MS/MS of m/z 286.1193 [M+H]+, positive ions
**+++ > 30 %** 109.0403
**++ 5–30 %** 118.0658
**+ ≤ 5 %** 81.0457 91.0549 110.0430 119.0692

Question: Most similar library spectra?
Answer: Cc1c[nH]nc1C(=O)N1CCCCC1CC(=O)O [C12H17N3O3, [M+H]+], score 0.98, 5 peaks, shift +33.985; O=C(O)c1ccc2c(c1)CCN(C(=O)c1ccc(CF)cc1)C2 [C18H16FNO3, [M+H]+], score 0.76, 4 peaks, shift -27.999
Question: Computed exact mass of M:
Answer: 285.1113
Question: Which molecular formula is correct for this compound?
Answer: C15H15N3O3
Question: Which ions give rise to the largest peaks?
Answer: 118.0658 C8H8N+; 109.0403 C5H5N2O+
Question: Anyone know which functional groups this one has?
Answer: carboxylic acid; amide; benzene ring; pyrazole
Question: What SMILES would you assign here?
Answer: [nH]1cc(C)c(C(=O)N2CC(CC(=O)O)c3ccccc32)n1
Question: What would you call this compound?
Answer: 2-[1-(4-methyl-1H-pyrazole-3-carbonyl)-2,3-dihydro-1H-indol-3-yl]acetic acid
Question: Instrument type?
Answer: Bruker timsTOF Pro 2
Question: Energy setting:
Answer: 40 eV
Question: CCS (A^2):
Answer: 161.4
